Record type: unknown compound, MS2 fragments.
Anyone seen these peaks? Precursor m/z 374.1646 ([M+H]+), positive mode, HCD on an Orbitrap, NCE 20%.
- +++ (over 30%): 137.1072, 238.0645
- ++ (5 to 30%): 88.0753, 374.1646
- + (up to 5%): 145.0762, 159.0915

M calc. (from [M+H]+): 374.1646 - 1.0073 = 373.1573 Da
formula_candidates=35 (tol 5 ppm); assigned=C18H23N5O2S; error=+0.2 ppm; rdbe=10
Product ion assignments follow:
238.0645 C10H12N3O2S+, loss of C8H12N2
137.1072 C8H13N2+, loss of C10H11N3O2S
Output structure Cn1nc2c(c1S(=O)(=O)NCCc1nn(C)c3ccccc13)CCCC2, formula C18H23N5O2S.
